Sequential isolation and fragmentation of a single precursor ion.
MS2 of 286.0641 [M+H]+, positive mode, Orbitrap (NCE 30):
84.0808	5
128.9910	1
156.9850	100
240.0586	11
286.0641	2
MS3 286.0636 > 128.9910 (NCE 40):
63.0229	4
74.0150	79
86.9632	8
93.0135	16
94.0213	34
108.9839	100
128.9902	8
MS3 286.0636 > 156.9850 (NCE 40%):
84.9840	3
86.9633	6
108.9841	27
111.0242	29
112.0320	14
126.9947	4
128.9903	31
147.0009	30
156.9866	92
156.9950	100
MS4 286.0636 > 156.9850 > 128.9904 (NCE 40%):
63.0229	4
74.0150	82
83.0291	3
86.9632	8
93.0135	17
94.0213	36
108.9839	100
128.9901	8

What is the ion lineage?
C13H14ClFNO3+ -(C7H11NO3)-> C6H3ClF+
C13H14ClFNO3+ -(C6H11NO2)-> C7H3ClFO+ -(CO)-> C6H3ClF+
formula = C13H13ClFNO3
name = 1-(4-chloro-2-fluorobenzoyl)-3-methylpyrrolidine-3-carboxylic acid
smiles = CC1(C(=O)O)CCN(C(=O)c2ccc(Cl)cc2F)C1
